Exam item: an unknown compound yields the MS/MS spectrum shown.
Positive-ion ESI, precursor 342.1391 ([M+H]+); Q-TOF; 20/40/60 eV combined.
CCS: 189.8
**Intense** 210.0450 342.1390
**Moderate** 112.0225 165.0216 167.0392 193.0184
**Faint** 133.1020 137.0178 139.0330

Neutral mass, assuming [M+H]+: 342.1391 - 1.0073 = 341.1318 Da.
55 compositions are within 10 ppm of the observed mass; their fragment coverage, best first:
C14H20FN5O2S -1.0 ppm, 100%
C17H19N5OS +2.3 ppm, 100%
C15H24N3O2PS -2.5 ppm, 100%
C16H24ClN3OS -3.0 ppm, 100%
C12H19F4N5S +6.1 ppm, 97%
Equal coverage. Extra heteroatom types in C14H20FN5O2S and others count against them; C17H19N5OS stands (+2.3 ppm, RDBE 11).
Peak-by-peak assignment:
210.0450 C7H8N5OS+, loss of C10H12
193.0184 C7H5N4OS+, loss of C10H15N
167.0392 C6H7N4S+, loss of C11H13NO
133.1020 C10H13+, loss of C7H7N5OS
These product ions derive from Cc1ccc(C)c(C(C)NC(=O)c2sc(-c3nnc[nH]3)nc2C)c1, molecular formula C17H19N5OS.
